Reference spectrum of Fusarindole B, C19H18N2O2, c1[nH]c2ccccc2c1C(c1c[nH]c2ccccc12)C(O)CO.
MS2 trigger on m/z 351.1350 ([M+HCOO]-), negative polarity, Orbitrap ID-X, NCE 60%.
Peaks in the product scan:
mass = [44.9978, 116.0503, 243.0916]
rel_int = [34, 100, 10]
